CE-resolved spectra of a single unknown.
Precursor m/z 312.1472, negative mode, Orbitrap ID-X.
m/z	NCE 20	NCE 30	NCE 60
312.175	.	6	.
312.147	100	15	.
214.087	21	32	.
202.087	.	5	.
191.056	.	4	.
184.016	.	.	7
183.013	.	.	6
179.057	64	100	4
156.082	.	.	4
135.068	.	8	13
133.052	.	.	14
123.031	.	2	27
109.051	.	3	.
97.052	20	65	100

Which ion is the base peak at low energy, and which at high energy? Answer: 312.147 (C16H18N5O2-) and 97.052 (C3H5N4-), respectively.
Q: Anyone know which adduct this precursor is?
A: [M-H]-
Q: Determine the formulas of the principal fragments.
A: 214.087 C13H12NO2-; 179.057 C7H7N4O2-; 135.068 C6H7N4-; 133.052 C6H5N4-; 123.031 C4H3N4O-; 97.052 C3H5N4-
Q: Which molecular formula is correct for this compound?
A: C16H19N5O2
Q: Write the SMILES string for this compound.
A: CCc1ccccc1N1CC(C(=O)Nc2n[nH]c(C)n2)CC1=O
